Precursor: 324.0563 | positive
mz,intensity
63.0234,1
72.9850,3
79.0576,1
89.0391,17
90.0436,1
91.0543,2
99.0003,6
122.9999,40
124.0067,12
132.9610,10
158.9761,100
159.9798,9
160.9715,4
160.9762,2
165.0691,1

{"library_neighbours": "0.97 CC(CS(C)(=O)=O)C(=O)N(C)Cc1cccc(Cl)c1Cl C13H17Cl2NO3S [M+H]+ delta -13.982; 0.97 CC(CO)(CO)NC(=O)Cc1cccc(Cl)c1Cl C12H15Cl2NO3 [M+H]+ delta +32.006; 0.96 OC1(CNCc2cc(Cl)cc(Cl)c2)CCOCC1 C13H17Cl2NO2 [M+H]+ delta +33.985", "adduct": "[M+H]+", "formula": "C16H15Cl2NO2", "diagnostic_ions": "91.0543 = benzyl/tropylium", "smiles": "COCc1cccc(C(=O)NCc2ccc(Cl)cc2Cl)c1", "instrument": "Bruker timsTOF Pro 2", "collision_energy": "60 eV", "ccs": "177.2"}
